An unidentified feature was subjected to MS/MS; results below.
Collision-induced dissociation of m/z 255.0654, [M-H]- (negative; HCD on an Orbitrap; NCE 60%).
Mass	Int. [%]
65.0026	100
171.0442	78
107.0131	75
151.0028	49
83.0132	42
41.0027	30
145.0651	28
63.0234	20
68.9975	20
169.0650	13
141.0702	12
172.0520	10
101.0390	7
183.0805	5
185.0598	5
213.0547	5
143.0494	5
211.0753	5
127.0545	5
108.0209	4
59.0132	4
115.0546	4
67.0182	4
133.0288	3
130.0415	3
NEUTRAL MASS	256.0736
FRAGMENTS	151.0028 C7H3O4-; 107.0131 C6H3O2-; 63.0234 C5H3-
FORMULA	C15H12O4
NP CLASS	Shikimates and Phenylpropanoids / Flavonoids / Chalcones
GROUPS	ketone; phenol; benzene ring
SMILES	O=C(C=Cc1ccccc1)c1c(O)cc(O)cc1O
NAME	Pinocembrin chalcone
REPORTED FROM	Populus szechuanica, Populus laurifolia, Piper lanceifolium, Helichrysum acutatum and 19 more
